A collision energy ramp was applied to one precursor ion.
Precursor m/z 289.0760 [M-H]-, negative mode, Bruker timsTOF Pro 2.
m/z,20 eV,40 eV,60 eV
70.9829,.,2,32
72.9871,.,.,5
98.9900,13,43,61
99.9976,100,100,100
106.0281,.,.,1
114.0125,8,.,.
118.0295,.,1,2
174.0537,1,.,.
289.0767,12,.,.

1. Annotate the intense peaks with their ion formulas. 99.9976 C2H2N3S-; 98.9900 C4H3OS-
2. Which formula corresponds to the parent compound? C13H14N4O2S
3. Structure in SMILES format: COc1ccccc1N1CCC(Sc2nnc[nH]2)C1=O
